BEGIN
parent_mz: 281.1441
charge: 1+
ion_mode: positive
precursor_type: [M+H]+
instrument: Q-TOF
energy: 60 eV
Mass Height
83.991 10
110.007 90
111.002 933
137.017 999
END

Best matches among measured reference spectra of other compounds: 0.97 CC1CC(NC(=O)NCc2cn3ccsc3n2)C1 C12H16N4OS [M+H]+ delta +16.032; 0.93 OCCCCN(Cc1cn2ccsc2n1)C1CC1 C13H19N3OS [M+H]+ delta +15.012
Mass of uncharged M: 280.1358
Possible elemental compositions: C11H25N2O2PS (-2.2 ppm), C14H26Cl2O (+2.7 ppm), C13H20N4OS (+3.7 ppm), C10H18F2N4O3 (+7.6 ppm), C10H16N8O2 (-10.0 ppm); 20 CHNOPSFCl formulas within 10 ppm
Which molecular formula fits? C13H20N4OS
Assigned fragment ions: 137.017 C6H5N2S+
What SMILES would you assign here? CC(C)(C)NC(=O)CN(C)Cc1cn2ccsc2n1
What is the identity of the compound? N-tert-butyl-2-[({imidazo[2,1-b][1,3]thiazol-6-yl}methyl)(methyl)amino]acetamide
